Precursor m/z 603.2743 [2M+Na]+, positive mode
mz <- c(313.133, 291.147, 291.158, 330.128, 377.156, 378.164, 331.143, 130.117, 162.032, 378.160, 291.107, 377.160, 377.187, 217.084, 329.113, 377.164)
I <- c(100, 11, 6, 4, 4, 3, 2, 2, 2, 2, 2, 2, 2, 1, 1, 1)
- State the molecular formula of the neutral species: C16H19FN2O2
- Groups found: amide; methoxy; benzene ring; indole; pyrrolidine; aryl fluoride
- Annotated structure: COCC1(C)CCN(C(=O)c2c[nH]c3cccc(F)c23)C1
- Which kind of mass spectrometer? Bruker timsTOF Pro 2
- CE: 40 eV
- CCS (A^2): 249.8
